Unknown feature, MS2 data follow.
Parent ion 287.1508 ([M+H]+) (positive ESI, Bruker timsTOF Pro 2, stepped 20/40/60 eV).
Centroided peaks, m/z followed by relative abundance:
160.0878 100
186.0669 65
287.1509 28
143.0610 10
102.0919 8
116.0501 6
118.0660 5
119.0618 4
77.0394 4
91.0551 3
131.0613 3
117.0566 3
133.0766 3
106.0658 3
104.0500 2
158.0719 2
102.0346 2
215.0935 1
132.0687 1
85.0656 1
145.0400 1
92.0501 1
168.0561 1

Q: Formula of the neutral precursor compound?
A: C15H18N4O2
Q: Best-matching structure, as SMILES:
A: O=C(NCC1CCOC1)Nc1ccn(-c2ccccc2)n1
Q: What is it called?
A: 3-[(oxolan-3-yl)methyl]-1-(1-phenyl-1H-pyrazol-3-yl)urea
